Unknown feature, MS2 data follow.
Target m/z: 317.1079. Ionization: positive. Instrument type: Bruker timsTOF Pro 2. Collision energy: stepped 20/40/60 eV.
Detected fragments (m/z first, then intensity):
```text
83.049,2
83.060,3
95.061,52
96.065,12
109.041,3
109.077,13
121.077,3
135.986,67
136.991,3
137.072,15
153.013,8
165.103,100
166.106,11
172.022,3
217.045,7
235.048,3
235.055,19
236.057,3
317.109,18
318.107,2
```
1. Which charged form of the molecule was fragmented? [M+H]+
2. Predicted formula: C15H16N4O2S
3. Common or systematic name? 3-cyano-N-[(2R,3S)-2-(1-methyl-1H-pyrazol-4-yl)oxan-3-yl]thiophene-2-carboxamide
4. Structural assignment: Cn1cc(C2OCCCC2NC(=O)c2sccc2C#N)cn1
